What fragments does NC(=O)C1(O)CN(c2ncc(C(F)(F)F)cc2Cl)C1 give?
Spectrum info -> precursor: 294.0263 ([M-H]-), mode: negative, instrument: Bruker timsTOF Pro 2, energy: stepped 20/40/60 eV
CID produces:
	194.994 Th, 100 [C6H3ClF3N2-]
	230.055 Th, 69 [C9H7F3N3O-]
	258.049 Th, 58 [C10H7F3N3O2-]
	294.026 Th, 50 [C10H8ClF3N3O2-]
	159.018 Th, 49 [C6H2F3N2-]
	139.012 Th, 23 [C6HF2N2-]
	215.030 Th, 19
	214.023 Th, 18
